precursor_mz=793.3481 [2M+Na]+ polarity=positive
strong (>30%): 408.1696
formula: C24H23N3O2
rdbe: 15
instrument: Bruker timsTOF Pro 2
collision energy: 20/40/60 eV combined
ccs: 279.8
